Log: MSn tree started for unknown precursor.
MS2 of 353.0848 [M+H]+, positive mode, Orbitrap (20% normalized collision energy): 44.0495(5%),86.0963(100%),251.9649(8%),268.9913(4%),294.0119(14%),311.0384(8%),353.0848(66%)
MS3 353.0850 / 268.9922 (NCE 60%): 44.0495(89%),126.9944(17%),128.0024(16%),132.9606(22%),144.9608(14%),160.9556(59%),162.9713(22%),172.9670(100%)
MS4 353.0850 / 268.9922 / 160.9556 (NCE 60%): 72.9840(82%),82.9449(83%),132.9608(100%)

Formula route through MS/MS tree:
C14H23Cl2N2O2S+, minus C6H12 gives C8H11Cl2N2O2S+
1. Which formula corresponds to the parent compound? C14H22Cl2N2O2S
2. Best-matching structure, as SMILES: CC(C)NCCN(C(C)C)S(=O)(=O)c1ccc(Cl)cc1Cl
